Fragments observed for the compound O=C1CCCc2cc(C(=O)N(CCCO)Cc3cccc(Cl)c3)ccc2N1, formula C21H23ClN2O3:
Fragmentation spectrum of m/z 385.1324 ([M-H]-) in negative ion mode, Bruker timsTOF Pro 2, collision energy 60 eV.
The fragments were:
102.035: 2 (C7H4N-); 106.067: 2 (C7H8N-); 117.060: 9 (C8H7N-); 131.037: 67; 145.054: 5; 146.061: 3 (C9H8NO-); 158.062: 8 (C10H8NO-); 159.069: 57; 160.077: 100 (C10H10NO-); 161.070: 2; 173.074: 2; 173.084: 6; 187.050: 5; 187.066: 3; 187.089: 14 (C11H11N2O-); 201.067: 36 (C11H9N2O2-); 203.079: 2; 215.082: 5 (C12H11N2O2-); 229.098: 16 (C13H13N2O2-); 229.104: 5
CCS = 202.2
